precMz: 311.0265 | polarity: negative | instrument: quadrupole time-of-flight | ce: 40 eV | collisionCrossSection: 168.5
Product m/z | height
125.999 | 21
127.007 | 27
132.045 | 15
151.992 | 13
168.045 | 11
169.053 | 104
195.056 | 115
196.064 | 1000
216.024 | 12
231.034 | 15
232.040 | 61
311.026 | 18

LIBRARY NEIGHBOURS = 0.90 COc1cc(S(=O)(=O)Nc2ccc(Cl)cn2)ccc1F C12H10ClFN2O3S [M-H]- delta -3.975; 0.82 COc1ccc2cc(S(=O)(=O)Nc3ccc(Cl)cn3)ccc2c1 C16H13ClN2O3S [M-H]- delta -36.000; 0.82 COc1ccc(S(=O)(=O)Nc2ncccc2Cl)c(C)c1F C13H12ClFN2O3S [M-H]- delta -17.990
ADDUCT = [M-H]-
CANDIDATE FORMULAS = C8H10F2N4O5S (-0.7 ppm), C13H13ClN2O3S (+0.8 ppm), C9H11F3N4OS2 (+3.6 ppm), C19H8N2OS (-6.3 ppm), C11H10ClFN6S (-7.2 ppm); 89 CHNOPSFCl formulas within 10 ppm
FORMULA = C13H13ClN2O3S
RDBE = 8
GROUPS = methoxy, sulfonamide, benzene ring, pyridine, aryl chloride
SMILES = COc1cc(C)ccc1S(=O)(=O)Nc1ccc(Cl)cn1
